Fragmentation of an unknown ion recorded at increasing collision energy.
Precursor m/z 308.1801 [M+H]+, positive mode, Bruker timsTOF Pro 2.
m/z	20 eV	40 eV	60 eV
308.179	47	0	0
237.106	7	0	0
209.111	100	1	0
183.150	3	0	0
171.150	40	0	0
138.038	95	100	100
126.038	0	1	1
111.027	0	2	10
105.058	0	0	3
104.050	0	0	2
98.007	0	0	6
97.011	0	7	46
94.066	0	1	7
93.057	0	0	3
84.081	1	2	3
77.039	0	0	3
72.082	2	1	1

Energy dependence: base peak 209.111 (C11H17N2S+) at low CE -> 138.038 (C7H8NS+) at high CE.
Fragments: 209.111 C11H17N2S+; 171.150 C9H19N2O+; 138.038 C7H8NS+
Formula: C16H25N3OS
Smiles: CC(C)C(NCc1nc2c(s1)CCC2)C(=O)N1CCCC1
